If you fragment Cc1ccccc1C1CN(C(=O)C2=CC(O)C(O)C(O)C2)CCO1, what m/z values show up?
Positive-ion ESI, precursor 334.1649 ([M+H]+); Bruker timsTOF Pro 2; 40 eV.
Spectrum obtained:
INTENSE (>30%):
83.0491	111.0445
MODERATE (5-30%):
178.1233	155.0707	93.0338	121.0295	105.0704	143.0850
Ion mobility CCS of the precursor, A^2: 179.4
